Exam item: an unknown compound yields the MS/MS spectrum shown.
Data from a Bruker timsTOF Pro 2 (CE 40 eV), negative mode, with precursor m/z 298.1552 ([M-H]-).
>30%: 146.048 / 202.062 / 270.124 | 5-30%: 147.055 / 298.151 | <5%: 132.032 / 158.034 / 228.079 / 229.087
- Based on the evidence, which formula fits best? C17H21N3O2
- Top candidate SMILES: Cn1c(=O)[nH]c2ccc(C(=O)N3CCC3C3CCCC3)cc21
- Which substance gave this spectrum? 6-(2-cyclopentylazetidine-1-carbonyl)-1-methyl-2,3-dihydro-1H-1,3-benzodiazol-2-one
